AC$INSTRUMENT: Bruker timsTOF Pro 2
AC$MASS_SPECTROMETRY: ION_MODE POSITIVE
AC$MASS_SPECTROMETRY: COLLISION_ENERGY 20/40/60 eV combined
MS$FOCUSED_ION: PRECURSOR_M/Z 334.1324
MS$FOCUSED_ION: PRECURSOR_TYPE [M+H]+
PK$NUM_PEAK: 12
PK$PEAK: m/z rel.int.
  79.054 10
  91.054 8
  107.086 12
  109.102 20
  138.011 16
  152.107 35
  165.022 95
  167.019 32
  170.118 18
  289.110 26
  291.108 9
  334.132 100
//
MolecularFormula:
C17H20ClN3O2
Tentative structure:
N#Cc1ccc(Cl)cc1N1CCC(C2CCC(C(N)=O)O2)CC1
